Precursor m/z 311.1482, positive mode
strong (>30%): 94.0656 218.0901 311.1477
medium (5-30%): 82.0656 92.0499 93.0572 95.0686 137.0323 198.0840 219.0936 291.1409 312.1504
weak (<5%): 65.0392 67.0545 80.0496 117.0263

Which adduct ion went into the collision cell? [M+H]+. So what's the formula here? C15H17F3N4. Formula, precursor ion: C15H18F3N4+. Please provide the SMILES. FC(F)(F)c1c[nH]c(C2CCN(Cc3cccnc3)CC2)n1. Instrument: Bruker timsTOF Pro 2. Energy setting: 20/40/60 eV combined. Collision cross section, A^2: 165.1.
